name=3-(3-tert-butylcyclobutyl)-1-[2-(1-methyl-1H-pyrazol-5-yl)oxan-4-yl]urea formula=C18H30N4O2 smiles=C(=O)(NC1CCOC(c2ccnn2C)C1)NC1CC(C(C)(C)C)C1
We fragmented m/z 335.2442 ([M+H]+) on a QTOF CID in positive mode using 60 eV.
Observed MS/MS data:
strong (>30%): 83.049 [C5H7O+] 83.060 [C4H7N2+] 94.065 [C6H8N+] 95.061 [C5H7N2+] 106.065 [C7H8N+] 109.076 [C6H9N2+] 121.076 [C7H9N2+] 132.068 [C8H8N2+] 135.092 [C8H11N2+] 208.108 [C10H14N3O2+]
medium (5-30%): 74.060 [C3H8NO+] 77.039 79.054 80.049 [C5H6N+] 93.057 [C6H7N+] 105.045 [C6H5N2+] 119.061 [C7H7N2+] 126.055 [C6H8NO2+] 131.060 [C8H7N2+] 147.092 [C9H11N2+]
CCS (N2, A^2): 195.5
